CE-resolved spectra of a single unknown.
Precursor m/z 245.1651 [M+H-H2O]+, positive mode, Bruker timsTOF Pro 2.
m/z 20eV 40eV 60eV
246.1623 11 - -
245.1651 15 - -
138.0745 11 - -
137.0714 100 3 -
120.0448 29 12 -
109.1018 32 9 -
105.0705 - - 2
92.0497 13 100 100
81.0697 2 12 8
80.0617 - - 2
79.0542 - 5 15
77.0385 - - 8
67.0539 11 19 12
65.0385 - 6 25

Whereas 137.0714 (C7H9N2O+) is the most intense fragment under gentle conditions, 92.0497 (C6H6N+) prevails under harsh ones.
1. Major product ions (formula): 137.0714 C7H9N2O+; 120.0448 C7H6NO+; 109.1018 C8H13+; 92.0497 C6H6N+; 81.0697 C6H9+; 79.0542 C6H7+; 67.0539 C5H7+; 65.0385 C5H5+
2. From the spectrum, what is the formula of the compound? C15H22N2O2
3. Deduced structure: C1CCCCC(O)(CNC(=O)c2cccc(C)n2)C1
4. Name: N-[(1-hydroxycycloheptyl)methyl]-6-methylpyridine-2-carboxamide
